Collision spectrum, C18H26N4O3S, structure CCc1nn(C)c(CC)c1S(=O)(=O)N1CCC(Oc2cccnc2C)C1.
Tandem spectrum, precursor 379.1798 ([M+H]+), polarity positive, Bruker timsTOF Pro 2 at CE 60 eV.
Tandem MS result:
Ion m/z:
67.0421, 70.0653, 80.0496, 82.0651, 94.0285, 109.0761, 110.0602, 121.0763, 122.0838, 137.1070, 155.0645, 201.0686
Rel. Int.:
0.031, 0.157, 0.032, 0.082, 0.028, 0.122, 1.000, 0.028, 0.034, 0.057, 0.028, 0.036
annotation:
C4H5N+, C4H8N+, C5H6N+, C5H8N+, C5H4NO+, C6H9N2+, C6H8NO+, C7H9N2+, C7H10N2+, C8H13N2+, C7H11N2S+, C8H13N2O2S+
